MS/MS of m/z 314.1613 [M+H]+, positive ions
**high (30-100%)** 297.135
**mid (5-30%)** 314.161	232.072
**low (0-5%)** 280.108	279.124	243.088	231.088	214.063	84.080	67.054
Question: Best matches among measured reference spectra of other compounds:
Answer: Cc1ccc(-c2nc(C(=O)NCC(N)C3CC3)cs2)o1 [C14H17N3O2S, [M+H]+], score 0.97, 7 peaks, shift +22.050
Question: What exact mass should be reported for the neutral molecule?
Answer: 313.1539
Question: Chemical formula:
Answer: C16H19N5O2
Question: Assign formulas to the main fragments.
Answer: 297.135 C16H17N4O2+
Question: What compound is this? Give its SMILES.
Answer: NC(=O)c1cc(C(=O)NCC(N)C2CC2)nn1-c1ccccc1
Question: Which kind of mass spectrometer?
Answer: Orbitrap ID-X
Question: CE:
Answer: 15% (normalized)
